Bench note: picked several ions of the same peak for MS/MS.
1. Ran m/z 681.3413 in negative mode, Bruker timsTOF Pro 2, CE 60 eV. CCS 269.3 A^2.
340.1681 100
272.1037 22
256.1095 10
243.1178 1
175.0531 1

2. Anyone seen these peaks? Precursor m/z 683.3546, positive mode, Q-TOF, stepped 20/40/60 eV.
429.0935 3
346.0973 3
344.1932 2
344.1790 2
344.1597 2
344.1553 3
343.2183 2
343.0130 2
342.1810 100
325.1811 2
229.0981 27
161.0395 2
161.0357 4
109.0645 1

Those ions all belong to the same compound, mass 341.1743 from 681.3413 as [2M-H]-, 341.1737 from 683.3546 as [2M+H]+.
{"formula": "C19H23N3O3", "fragments": "from the [2M+H]+ precursor, 342.1810 C19H24N3O3+, 229.0981 C13H13N2O2+, 161.0357 C8H5N2O2+", "smiles": "O=c1[nH]c2cc(C(=O)N3CC(O)(C4CC4)C3)ccc2n1C1CCCC1"}
